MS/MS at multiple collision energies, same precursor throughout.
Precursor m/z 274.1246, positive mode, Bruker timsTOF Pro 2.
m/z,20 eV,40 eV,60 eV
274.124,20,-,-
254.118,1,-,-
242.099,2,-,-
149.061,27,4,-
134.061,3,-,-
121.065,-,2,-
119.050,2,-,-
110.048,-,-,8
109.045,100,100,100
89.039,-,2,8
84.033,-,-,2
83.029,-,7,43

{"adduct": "[M+H]+", "fragments": "149.061 C9H9O2+; 109.045 C7H6F+", "formula": "C16H16FNO2", "smiles": "COCc1cccc(C(=O)NCc2ccc(F)cc2)c1", "name": "N-[(4-fluorophenyl)methyl]-3-(methoxymethyl)benzamide"}
